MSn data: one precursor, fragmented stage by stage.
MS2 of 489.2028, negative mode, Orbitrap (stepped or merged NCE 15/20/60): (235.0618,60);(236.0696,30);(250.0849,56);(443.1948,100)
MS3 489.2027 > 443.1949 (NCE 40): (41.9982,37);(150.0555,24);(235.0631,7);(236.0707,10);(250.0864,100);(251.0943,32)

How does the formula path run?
C28H29N2O6- -(CH2O2)-> C27H27N2O4-
Adduct: [M+HCOO]-
Formula: C27H28N2O4
Smiles: CCOc1ccc(C(CNC(=O)c2ccccc2OC)c2c[nH]c3ccccc23)cc1OC
